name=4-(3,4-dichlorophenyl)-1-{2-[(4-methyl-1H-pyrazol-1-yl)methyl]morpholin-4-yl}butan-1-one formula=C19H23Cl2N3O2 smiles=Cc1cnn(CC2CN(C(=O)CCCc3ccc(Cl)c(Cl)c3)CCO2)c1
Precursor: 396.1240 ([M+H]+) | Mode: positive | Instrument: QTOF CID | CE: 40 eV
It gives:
[100.0761,0.23] C5H10NO+
[121.0763,0.05] C7H9N2+
[139.0870,0.38] C7H11N2O+
[158.9765,0.25] C7H5Cl2+
[162.0234,0.04] C10H7Cl+
[182.1293,1.00] C9H16N3O+
[196.9925,0.04] C10H7Cl2+
[215.0031,0.15] C10H9Cl2O+
[396.1245,0.05] C19H24Cl2N3O2+
